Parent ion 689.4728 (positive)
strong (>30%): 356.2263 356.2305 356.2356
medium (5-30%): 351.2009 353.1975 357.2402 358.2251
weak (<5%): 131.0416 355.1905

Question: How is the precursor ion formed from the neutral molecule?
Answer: [2M+Na]+
Question: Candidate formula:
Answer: C19H31N3O2
Question: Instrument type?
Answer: Bruker timsTOF Pro 2
Question: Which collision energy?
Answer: 20 eV
Question: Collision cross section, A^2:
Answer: 264.6
